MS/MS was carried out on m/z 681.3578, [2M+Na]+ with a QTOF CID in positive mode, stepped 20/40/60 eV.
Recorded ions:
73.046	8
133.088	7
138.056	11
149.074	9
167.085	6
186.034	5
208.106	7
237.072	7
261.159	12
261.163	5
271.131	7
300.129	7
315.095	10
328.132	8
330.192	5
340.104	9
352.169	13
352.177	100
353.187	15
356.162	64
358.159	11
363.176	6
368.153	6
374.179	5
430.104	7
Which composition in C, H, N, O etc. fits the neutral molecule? C17H23N5O2. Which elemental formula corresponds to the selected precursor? C34H46N10NaO4+. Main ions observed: 138.056 C7H8NO2+. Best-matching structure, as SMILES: CCC1CN(C(=O)NCc2ccc(Cn3cncn3)cc2)CCO1.
